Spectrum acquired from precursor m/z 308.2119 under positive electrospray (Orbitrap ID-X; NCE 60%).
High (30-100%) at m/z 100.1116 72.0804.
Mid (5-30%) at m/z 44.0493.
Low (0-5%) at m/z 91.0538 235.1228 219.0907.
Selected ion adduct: [M+H]+
Composition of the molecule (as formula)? C20H25N3
Molecular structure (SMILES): CCN(CC)CCn1c(Cc2ccccc2)nc2ccccc21
Give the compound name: RL4C6UA9R2
